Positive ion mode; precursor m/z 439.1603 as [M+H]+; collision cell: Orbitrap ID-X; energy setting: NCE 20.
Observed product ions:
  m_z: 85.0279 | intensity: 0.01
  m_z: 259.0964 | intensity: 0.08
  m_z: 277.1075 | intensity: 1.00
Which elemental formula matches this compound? C21H26O10. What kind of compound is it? 1-benzopyrans. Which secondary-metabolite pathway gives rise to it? Polyketides / Chromanes / Chromones. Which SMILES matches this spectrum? Cc1cc(=O)c2c(O)c3c(cc2o1)OC(C(C)(C)OC1OC(CO)C(O)C(O)C1O)C3. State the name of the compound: Monnieriside g. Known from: Cnidium monnieri.
